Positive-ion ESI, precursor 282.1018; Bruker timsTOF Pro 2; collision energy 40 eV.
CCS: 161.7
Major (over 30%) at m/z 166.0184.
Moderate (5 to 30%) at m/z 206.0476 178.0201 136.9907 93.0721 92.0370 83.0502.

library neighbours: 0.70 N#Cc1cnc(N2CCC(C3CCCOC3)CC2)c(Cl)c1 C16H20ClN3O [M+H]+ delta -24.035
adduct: [M+H]+
formula: C13H16ClN3O2
fragments: 206.0476 C10H9ClN3+; 166.0184 C7H5ClN3+; 136.9907 C6H2ClN2+; 92.0370 C5H4N2+; 83.0502 C5H7O+
smiles: C(O)C(CO)C1CCN(c2ncc(C#N)cc2Cl)C1
